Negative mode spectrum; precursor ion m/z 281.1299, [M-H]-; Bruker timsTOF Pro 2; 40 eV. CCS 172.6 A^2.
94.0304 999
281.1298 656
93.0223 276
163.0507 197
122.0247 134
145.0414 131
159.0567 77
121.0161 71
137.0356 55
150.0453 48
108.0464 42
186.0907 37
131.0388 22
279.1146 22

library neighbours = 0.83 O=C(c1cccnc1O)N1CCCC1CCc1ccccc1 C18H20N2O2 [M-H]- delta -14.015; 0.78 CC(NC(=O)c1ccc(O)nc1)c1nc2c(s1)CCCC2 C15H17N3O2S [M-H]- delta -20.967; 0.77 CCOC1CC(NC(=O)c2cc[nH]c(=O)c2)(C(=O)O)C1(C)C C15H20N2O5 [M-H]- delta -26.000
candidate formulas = C17H18N2O2 (+1.2 ppm), C10H15FN8O (+6.7 ppm), C15H17F3N2 (+9.9 ppm); 24 CHNOPSFCl formulas within 10 ppm
formula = C17H18N2O2
smiles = O=C(c1cccnc1O)N1CCC(c2ccccc2)CC1
